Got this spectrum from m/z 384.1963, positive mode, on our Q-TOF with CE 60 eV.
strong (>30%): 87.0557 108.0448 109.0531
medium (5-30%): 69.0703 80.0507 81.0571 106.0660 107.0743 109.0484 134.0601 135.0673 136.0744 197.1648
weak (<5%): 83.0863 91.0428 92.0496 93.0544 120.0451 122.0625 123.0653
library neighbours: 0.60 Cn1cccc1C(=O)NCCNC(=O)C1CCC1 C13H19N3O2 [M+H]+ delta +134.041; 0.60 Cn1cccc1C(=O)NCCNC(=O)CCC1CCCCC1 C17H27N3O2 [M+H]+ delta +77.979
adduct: [M+H]+
neutral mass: 383.1879
candidate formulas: C18H29N3O4S (+3.0 ppm), C14H29N3O9 (-3.5 ppm), C20H27F2NO4 (-4.7 ppm), C19H30NO5P (+7.5 ppm), C17H28F3NO5 (-7.7 ppm); 63 CHNOPSFCl formulas within 10 ppm
formula: C18H29N3O4S
fragments: 109.0531 C6H7NO+, 108.0448 C6H6NO+, 87.0557 C3H7N2O+
smiles: CC1CCCC(NC(=O)NCCOc2ccc(NS(C)(=O)=O)cc2)CC1
